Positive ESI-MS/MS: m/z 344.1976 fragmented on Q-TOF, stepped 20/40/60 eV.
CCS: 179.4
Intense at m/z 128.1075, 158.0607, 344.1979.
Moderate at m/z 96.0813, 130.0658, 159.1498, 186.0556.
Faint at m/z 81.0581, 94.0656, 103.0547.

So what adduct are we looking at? [M+H]+. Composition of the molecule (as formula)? C19H25N3O3. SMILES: COC1CC(CN(C)C(=O)Cc2cc3ccccc3[nH]c2=O)N(C)C1.
